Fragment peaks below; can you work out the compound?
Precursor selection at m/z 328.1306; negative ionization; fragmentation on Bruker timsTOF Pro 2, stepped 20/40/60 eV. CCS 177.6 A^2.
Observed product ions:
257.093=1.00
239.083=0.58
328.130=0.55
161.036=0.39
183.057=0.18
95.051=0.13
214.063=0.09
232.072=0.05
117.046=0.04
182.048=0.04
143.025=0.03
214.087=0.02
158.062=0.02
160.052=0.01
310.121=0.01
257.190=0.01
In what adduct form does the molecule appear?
[M-H]-
Identify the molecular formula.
C17H19N3O4
Structural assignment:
CCc1ccc(C(=O)Nc2ccccc2C(=O)NCCC(N)=O)o1
Q: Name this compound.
N-{2-[(2-carbamoylethyl)carbamoyl]phenyl}-5-ethylfuran-2-carboxamide
